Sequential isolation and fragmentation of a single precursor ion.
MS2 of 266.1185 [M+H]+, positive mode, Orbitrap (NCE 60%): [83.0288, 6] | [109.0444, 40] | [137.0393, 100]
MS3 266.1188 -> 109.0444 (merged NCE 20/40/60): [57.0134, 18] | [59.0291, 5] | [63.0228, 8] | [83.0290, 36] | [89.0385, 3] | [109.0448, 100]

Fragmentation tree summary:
C14H17FNO3+ -(C7H11NO3)-> C7H6F+
{"formula": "C14H16FNO3", "smiles": "Cc1ccc(C(=O)N2CCC(C)(C(=O)O)C2)c(F)c1"}
